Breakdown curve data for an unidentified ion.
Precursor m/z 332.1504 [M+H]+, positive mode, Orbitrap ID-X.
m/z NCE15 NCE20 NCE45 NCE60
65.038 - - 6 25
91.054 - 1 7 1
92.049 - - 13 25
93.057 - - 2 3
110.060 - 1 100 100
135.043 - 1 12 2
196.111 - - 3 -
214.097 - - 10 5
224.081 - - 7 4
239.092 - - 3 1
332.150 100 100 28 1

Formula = C19H17N5O
Smiles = Cc1ccc(-n2ncc3c(=O)n(Cc4ccccn4)cnc32)c(C)c1
